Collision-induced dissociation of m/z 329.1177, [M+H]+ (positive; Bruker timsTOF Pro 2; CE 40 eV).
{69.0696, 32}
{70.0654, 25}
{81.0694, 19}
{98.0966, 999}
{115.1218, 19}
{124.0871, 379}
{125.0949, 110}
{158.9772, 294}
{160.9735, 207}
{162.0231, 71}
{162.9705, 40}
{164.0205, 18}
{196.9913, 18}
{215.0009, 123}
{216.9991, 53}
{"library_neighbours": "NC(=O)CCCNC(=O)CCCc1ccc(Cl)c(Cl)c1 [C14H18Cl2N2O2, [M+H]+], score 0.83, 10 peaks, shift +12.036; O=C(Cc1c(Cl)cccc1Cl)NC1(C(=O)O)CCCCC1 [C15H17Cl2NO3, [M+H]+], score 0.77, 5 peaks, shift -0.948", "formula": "C16H22Cl2N2O", "smiles": "CC1CC(N)CCN1C(=O)CCCc1ccc(Cl)c(Cl)c1"}
